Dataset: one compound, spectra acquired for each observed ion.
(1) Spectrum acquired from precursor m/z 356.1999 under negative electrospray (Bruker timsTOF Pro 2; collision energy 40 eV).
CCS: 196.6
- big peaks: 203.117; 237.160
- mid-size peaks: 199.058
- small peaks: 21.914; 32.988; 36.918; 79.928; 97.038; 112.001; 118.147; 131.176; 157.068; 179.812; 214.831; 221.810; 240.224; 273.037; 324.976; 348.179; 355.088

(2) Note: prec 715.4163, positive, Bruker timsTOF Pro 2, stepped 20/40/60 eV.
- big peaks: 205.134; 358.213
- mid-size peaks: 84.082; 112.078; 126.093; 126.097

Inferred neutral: 357.2072 from 356.1999 as [M-H]-, 357.2045 from 715.4163 as [2M+H]+
Q: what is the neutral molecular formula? C20H27N3O3
Major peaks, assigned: from the [M-H]- precursor, 157.068 C11H9O-
Enter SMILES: CC(NC(=O)C1CCC1)C(=O)N1CCC(C(=O)Nc2ccccc2)CC1
